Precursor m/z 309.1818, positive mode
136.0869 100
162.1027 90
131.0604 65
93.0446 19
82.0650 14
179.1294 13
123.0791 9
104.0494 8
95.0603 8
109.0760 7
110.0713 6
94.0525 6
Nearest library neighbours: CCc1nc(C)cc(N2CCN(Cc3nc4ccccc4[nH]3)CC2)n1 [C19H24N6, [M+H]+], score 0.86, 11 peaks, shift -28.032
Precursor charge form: [M+H]+
Elemental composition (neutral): C17H20N6
What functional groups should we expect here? tertiary amine, benzene ring, piperazine, imidazole, pyrimidine
What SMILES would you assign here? Cc1nccc(N2CCN(Cc3nc4ccccc4[nH]3)CC2)n1
Instrument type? Orbitrap ID-X
Energy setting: 60% (normalized)
